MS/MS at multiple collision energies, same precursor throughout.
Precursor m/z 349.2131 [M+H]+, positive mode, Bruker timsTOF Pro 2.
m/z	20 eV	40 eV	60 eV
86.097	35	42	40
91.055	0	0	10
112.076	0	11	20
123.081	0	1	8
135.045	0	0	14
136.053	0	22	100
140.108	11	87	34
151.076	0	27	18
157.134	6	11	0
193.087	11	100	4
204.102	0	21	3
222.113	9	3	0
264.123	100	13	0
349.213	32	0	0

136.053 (C8H8O2+) becomes the base peak at high energy, while 264.123 (C14H18NO4+) holds that role at low energy.
Formula	C19H28N2O4
Smiles	COc1cc(C)ccc1OCCC(=O)NCCC(=O)N1CCCCC1
